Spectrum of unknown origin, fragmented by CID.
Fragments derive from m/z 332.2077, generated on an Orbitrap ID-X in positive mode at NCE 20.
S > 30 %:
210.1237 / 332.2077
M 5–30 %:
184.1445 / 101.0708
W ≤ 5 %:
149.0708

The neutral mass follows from [M+H]+ as 332.2077 - 1.0073 = 331.2004 Da.
Candidates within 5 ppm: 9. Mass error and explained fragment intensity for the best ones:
C17H25N5O2 -1.2 ppm, 100%
C12H26ClN9 +1.4 ppm, 80%
C9H27ClFN9O -2.1 ppm, 76%
C14H26FN5O3 -4.7 ppm, 96%
best_formula=C17H25N5O2 ppm_error=-1.2 rdbe=8
Fragment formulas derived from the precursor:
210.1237 C10H16N3O2+, loss of C7H10N2
184.1445 C9H18N3O+, loss of C8H8N2O
149.0708 C8H9N2O+, loss of C9H17N3O
101.0708 C4H9N2O+, loss of C13H17N3O
Candidate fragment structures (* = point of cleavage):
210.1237 *C(=O)N1CCC(N2CCCNC2=O)CC1
184.1445 *N1CCC(N2CCCNC2=O)CC1
149.0708 *C(=O)NCc1cccnc1C
101.0708 *N1CCCNC1=O
We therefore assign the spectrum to Cc1ncccc1CNC(=O)N1CCC(N2CCCNC2=O)CC1, a compound of formula C17H25N5O2.
